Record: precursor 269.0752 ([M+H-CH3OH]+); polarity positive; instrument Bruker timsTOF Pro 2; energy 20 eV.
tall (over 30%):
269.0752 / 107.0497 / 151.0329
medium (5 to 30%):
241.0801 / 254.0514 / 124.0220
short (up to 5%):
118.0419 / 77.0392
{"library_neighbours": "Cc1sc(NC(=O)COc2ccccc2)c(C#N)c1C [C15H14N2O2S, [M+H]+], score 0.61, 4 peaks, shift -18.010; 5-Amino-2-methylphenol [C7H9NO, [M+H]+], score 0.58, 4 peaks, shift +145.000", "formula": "C16H16N2O2S", "fragments": "254.0514 C14H10N2OS+, 241.0801 C14H13N2S+, 151.0329 C7H7N2S+, 124.0220 C6H6NS+, 107.0497 C7H7O+", "groups": "amide; methoxy; nitrile; benzene ring; thiophene", "smiles": "c1(C(OC)C(=O)Nc2sc(CC)cc2C#N)ccccc1", "name": "N-(3-cyano-5-ethylthiophen-2-yl)-2-methoxy-2-phenylacetamide"}
